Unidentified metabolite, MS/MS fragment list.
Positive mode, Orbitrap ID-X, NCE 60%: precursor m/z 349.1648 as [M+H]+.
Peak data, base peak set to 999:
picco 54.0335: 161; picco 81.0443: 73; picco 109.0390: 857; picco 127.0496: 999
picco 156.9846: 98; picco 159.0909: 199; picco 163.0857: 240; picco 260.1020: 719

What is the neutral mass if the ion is [M+H]+? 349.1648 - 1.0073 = 348.1575 Da.
We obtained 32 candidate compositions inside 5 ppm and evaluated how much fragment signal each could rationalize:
C10H18F2N10O2 -2.0 ppm, 76%
C20H20N4O2 -3.2 ppm, 76%
C11H22FN8O2P -3.5 ppm, 76%
Rather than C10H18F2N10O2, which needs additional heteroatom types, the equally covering C20H20N4O2 is selected (-3.2 ppm, RDBE 13).
Which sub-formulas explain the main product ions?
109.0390 C5H5N2O+, loss of C15H16N2O
81.0443 C4H5N2+, loss of C16H16N2O2
Substructures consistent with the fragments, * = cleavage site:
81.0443 *c1cc(*)n(C)n1
Top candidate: 1-methyl-N~3~,N~5~-bis(4-methylphenyl)-1H-pyrazole-3,5-dicarboxamide, C20H20N4O2, SMILES Cc1ccc(NC(=O)c2cc(C(=O)Nc3ccc(C)cc3)n(C)n2)cc1
